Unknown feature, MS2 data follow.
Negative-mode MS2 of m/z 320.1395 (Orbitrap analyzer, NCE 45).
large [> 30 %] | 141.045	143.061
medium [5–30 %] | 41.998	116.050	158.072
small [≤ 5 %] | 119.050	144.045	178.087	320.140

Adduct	[M-H]-
Formula	C19H19N3O2
Smiles	COc1ccc(CCC(=O)NN=Cc2c[nH]c3ccccc23)cc1
